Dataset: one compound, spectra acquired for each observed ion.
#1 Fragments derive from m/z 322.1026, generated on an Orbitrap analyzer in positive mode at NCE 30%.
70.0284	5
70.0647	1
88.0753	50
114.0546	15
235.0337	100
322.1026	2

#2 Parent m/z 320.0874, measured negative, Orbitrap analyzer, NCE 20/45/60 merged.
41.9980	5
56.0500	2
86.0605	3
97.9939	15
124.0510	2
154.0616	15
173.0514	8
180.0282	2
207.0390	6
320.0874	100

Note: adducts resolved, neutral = 321.0953 from 322.1026 as [M+H]+; 321.0947 from 320.0874 as [M-H]-.
1. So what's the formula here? C15H16FN3O2S
2. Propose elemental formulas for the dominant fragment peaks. from the [M+H]+ precursor, 235.0337 C11H8FN2OS+; 114.0546 C5H8NO2+; 88.0753 C4H10NO+; 70.0284 C3H4NO+
3. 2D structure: O=C(Nc1ncc(Cc2cccc(F)c2)s1)N1CCOCC1
